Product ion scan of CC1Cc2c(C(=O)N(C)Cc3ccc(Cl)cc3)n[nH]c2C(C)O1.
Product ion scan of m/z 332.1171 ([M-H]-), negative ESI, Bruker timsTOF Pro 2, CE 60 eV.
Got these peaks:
91.018 [100%];
102.034 [71%] <C7H4N->;
106.044 [30%];
107.059 [51%];
149.073 [24%]
